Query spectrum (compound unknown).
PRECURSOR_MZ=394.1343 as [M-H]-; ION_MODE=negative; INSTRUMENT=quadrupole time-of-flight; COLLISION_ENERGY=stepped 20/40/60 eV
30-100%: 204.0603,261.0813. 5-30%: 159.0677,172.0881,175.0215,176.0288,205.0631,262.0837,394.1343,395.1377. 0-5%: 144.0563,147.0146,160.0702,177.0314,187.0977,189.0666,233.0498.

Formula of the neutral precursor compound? C20H21N5O2S. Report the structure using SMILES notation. CCn1c(SCC(=O)NC(=O)NCc2ccccc2)nnc1-c1ccccc1.
